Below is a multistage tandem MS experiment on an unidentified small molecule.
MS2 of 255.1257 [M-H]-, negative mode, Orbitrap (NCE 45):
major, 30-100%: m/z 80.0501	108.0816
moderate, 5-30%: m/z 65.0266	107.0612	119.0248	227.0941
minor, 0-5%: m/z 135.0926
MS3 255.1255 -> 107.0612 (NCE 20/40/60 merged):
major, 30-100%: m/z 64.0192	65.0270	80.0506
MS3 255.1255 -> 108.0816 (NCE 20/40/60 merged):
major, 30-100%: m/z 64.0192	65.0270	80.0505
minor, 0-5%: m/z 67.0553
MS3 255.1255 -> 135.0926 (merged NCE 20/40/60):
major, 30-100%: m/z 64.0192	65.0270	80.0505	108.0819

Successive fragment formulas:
C14H15N4O- -(C8H8N2O)-> C6H7N2-
C14H15N4O- -(C6H4N2O)-> C8H11N2-
Q: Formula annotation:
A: C14H16N4O
Q: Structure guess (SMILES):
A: Cn1ncc(C2CCC2)c1C(=O)Nc1ccncc1
